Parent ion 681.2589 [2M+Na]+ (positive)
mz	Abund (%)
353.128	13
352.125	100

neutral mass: 329.1351
formula: C15H18F3N3O2
precursor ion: C30H36F6N6NaO4+
rdbe: 7
instrument: Bruker timsTOF Pro 2
collision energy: 40 eV
ccs: 258.0
